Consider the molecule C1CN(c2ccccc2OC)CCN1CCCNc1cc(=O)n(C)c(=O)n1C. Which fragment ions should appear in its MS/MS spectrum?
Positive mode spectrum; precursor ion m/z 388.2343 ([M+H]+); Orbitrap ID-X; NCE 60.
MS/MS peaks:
strong (>30%): 190.110 70.065 82.065
medium (5-30%): 162.091 196.108 205.133 168.077 134.060 139.086 175.086 84.081 97.076
